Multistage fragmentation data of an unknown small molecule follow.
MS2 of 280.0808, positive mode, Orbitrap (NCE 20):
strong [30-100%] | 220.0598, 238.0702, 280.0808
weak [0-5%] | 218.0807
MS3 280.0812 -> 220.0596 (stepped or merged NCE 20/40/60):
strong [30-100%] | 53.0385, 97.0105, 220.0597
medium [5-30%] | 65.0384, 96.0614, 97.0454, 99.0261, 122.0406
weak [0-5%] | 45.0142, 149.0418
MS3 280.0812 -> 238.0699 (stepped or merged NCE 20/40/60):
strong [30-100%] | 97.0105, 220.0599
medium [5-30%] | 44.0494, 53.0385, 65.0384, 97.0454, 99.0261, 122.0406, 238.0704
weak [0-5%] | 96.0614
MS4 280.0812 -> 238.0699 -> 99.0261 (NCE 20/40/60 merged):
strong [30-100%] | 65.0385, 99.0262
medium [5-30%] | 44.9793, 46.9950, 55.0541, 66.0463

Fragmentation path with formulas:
C12H15BNO4S+ -(C2H4O2)-> C10H11BNO2S+
C12H15BNO4S+ -(C2H2O)-> C10H13BNO3S+ -(C5H6BNO3)-> C5H7S+
ADDUCT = [M+H-H2O]+
FORMULA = C12H16BNO5S
SMILES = O=C(O)CC1CCC(NC(=O)Cc2cccs2)B(O)O1
NAME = Vaborbactam
